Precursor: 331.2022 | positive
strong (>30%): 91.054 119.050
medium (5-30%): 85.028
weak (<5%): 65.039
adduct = [M+H]+
neutral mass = 330.1943
candidate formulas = C12H26N8OS (-0.3 ppm), C19H26N2O3 (+1.8 ppm), C13H27N6O2P (+4.9 ppm), C19H26F4 (-6.5 ppm); 26 CHNOPSFCl formulas within 10 ppm
formula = C19H26N2O3
fragments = 119.050 C8H7O+, 91.054 C7H7+, 85.028 C4H5O2+, 65.039 C5H5+
smiles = CCOC1CC1C(=O)N1CCC(NC(=O)c2ccccc2C)CC1
instrument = Bruker timsTOF Pro 2
collision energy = 60 eV
ccs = 182.3
